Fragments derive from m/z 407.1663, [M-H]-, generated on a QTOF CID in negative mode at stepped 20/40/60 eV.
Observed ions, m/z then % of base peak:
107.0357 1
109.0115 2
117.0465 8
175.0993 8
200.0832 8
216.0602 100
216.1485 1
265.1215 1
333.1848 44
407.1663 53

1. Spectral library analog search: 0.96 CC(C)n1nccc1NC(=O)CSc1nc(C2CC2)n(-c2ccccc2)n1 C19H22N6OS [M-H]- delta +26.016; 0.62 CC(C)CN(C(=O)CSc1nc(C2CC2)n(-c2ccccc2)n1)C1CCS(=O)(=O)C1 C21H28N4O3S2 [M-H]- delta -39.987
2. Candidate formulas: C22H30Cl2N2O (+0.1 ppm), C21H24N6OS (+0.8 ppm), C17H27ClF2N4O3 (-1.0 ppm), C16H24F4N6S (+4.0 ppm); 137 CHNOPSFCl formulas within 10 ppm
3. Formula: C21H24N6OS
4. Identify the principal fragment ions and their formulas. 216.0602 C11H10N3S-; 117.0465 C7H5N2-
5. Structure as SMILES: O=C(CSc1nc(C2CC2)n(-c2ccccc2)n1)Nc1ccnn1C1CCCC1
